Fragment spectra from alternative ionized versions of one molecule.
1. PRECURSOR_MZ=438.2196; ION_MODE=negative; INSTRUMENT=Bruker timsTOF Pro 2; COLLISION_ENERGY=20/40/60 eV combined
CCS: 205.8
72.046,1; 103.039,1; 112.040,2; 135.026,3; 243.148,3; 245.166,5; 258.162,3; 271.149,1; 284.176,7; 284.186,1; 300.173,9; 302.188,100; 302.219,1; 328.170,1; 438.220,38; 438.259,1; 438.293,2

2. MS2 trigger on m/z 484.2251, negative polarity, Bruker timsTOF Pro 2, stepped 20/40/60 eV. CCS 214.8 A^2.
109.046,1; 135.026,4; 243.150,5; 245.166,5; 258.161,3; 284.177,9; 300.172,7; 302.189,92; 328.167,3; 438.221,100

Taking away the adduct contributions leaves 439.2269 from 438.2196 as [M-H]-; 439.2269 from 484.2251 as [M+HCOO]-.
1. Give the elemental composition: C25H30FN3O3
2. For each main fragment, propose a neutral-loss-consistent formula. from the [M-H]- precursor, 284.176 C17H22N3O-; 245.166 C15H21N2O-
3. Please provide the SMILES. CC1CC(NC(=O)C2CC(O)CN2C(=O)Cc2ccccc2F)CN1Cc1ccccc1
